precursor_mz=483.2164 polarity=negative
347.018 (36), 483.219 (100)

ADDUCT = [M+Cl]-
FORMULA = C26H32N4O3
PRECURSOR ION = C26H32ClN4O3-
RDBE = 13
SMILES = Cc1cccc(N2CCN(C(=O)C3CC(=O)N(c4cccc(NC(=O)C(C)C)c4)C3)CC2)c1
NAME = 2-METHYL-N-(3-{4-[4-(3-METHYLPHENYL)PIPERAZINE-1-CARBONYL]-2-OXOPYRROLIDIN-1-YL}PHENYL)PROPANAMIDE
INSTRUMENT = Orbitrap ID-X
COLLISION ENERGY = stepped or merged NCE 15/20/60
